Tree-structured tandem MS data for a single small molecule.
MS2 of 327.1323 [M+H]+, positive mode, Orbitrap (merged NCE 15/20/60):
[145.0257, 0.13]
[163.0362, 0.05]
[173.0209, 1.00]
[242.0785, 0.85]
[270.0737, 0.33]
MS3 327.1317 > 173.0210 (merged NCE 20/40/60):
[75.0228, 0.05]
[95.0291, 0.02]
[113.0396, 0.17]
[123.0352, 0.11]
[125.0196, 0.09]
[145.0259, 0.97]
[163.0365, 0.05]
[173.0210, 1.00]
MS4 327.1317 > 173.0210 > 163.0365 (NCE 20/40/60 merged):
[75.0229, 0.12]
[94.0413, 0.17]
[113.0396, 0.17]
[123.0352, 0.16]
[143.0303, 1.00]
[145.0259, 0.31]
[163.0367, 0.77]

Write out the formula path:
C16H18F3N2O2+ -(C8H14N2O)-> C8H4F3O+
Formula	C16H17F3N2O2
Smiles	FC(F)(F)c1cccc(C(=O)N2CCCC2C(=O)NC2CC2)c1
